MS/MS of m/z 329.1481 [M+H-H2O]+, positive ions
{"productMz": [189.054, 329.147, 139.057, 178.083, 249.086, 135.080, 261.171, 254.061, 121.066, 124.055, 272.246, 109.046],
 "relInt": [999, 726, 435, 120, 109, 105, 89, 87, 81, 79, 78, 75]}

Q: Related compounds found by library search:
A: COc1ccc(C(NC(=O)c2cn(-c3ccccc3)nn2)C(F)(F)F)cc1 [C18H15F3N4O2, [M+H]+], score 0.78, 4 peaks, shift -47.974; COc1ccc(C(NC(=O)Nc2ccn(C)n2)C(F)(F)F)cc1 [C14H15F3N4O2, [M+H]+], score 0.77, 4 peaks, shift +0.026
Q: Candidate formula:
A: C16H21F3N2O3
Q: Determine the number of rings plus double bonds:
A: 6
Q: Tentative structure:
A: COc1ccc(C(NC(=O)NCCC2(O)CCC2)C(F)(F)F)cc1
Q: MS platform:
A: Bruker timsTOF Pro 2
Q: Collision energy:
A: 20/40/60 eV combined
Q: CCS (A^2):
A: 177.9
